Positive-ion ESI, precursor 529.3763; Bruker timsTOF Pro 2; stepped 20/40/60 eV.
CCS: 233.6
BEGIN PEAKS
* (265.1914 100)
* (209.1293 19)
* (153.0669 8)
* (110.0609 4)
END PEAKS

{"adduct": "[2M+H]+", "neutral_mass": "264.1838", "formula": "C15H24N2O2", "fragments": "265.1914 C15H25N2O2+, 209.1293 C11H17N2O2+, 153.0669 C7H9N2O2+, 110.0609 C6H8NO+", "groups": "amide; pyridine", "smiles": "CCC(C)N(C(=O)c1ccn(C)c(=O)c1)C(C)CC"}
